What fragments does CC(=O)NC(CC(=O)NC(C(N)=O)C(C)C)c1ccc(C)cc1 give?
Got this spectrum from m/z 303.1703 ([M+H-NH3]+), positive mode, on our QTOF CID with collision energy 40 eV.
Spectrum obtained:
strong (>30%): 120.081 145.065
medium (5-30%): 115.055 117.070 162.092
weak (<5%): 93.072 163.114
Collision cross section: 183.0
